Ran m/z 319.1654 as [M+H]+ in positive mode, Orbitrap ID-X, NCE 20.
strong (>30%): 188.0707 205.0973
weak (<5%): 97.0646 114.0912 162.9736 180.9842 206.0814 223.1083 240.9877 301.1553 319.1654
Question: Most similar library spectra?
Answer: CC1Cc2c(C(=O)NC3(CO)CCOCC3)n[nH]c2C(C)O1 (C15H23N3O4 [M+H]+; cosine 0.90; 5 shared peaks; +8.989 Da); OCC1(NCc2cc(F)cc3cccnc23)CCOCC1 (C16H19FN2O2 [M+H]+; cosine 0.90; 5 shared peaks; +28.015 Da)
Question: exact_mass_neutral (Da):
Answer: 318.1580
Question: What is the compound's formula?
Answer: C17H22N2O4
Question: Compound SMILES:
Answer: O=C(NC1(CO)CCOCC1)c1cccc(N2CCCC2=O)c1
